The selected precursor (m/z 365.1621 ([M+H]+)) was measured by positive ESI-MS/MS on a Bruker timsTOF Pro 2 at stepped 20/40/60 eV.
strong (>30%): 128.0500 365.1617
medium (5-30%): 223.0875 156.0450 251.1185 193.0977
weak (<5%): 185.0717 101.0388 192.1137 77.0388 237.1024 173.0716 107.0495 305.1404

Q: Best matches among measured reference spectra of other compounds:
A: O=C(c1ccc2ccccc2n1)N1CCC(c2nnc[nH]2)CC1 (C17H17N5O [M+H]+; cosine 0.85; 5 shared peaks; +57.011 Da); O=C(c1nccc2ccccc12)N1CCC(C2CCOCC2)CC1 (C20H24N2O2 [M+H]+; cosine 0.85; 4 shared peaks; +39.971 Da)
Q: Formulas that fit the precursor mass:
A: C16H28O7S (-2.1 ppm), C20H20N4O3 (+3.5 ppm), C12H24N6O5S (+5.3 ppm), C14H21N8O2P (+6.4 ppm), C10H26FN4O7P (+6.9 ppm); 76 CHNOPSFCl formulas within 10 ppm
Q: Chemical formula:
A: C20H20N4O3
Q: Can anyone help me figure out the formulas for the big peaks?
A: 223.0875 C14H11N2O+, 156.0450 C10H6NO+, 128.0500 C9H6N+
Q: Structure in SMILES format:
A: COCc1nnc(C23CCC2CCN3C(=O)c2ccc3ccccc3n2)o1
